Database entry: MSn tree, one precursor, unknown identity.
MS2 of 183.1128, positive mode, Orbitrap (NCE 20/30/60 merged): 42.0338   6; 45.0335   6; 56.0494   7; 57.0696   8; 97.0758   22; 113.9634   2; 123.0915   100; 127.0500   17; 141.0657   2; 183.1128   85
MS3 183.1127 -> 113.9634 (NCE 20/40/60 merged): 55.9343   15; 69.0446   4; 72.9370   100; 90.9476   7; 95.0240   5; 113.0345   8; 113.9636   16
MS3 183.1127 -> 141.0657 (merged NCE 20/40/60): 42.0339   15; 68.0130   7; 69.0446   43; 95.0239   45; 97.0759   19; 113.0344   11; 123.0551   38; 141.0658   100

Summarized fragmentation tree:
C9H15N2O2+ -(C3H6)-> C6H9N2O2+
adduct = [M+H]+
formula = C9H14N2O2
name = 3-(3,5-dimethyl-1H-pyrazol-4-yl)butanoic acid
smiles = Cc1n[nH]c(C)c1C(C)CC(=O)O
